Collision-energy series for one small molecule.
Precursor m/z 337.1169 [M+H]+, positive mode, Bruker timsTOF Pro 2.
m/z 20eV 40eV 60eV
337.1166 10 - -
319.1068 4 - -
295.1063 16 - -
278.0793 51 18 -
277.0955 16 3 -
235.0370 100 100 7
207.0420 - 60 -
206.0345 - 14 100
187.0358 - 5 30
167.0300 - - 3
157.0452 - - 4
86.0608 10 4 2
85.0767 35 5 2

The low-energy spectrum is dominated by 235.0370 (C13H6F3O+), the high-energy spectrum by 206.0345 (C12H5F3+).
1. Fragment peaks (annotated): 295.1063 C15H14F3N2O+; 278.0793 C15H11F3NO+; 277.0955 C15H12F3N2+; 235.0370 C13H6F3O+; 207.0420 C12H6F3+; 206.0345 C12H5F3+; 187.0358 C12H5F2+; 86.0608 C4H8NO+
2. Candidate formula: C17H15F3N2O2
3. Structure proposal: CC(=O)NCCNC(=O)c1ccc(-c2cc(F)c(F)c(F)c2)cc1
